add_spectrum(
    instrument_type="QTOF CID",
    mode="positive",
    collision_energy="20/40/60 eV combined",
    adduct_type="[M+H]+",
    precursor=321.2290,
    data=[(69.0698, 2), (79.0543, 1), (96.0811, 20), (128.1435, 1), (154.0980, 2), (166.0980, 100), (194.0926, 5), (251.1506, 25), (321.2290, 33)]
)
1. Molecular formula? C17H28N4O2
2. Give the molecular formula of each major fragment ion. 251.1506 C12H19N4O2+; 194.0926 C9H12N3O2+; 166.0980 C8H12N3O+; 96.0811 C6H10N+
3. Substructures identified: amide
4. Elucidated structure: CC(C)C(C)N(C(=O)Cn1nc2n(c1=O)CCCCC2)C1CC1
5. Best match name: N-cyclopropyl-N-(3-methylbutan-2-yl)-2-{3-oxo-2H,3H,5H,6H,7H,8H,9H-[1,2,4]triazolo[4,3-a]azepin-2-yl}acetamide
